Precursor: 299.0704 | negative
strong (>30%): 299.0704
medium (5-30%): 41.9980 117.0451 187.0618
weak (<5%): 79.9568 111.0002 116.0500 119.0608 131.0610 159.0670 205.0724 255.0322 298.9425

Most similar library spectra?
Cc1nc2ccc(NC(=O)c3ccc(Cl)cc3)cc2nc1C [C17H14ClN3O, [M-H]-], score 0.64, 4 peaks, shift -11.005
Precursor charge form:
[M-H]-
What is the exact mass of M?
300.0778
Top-ranked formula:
C15H13ClN4O
Assigned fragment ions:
187.0618 C9H7N4O-; 117.0451 C7H5N2-; 116.0500 C8H6N-; 41.9980 CNO-
Which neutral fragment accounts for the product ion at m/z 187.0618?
C6H5Cl
Hallmark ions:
41.9980 = cyanate
Deduced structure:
Cn1nnc2cc(CNC(=O)c3cccc(Cl)c3)ccc21
Name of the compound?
3-CHLORO-N-[(1-METHYL-1H-1,2,3-BENZOTRIAZOL-5-YL)METHYL]BENZAMIDE
MS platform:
Orbitrap ID-X
Which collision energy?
NCE 20/45/60 merged
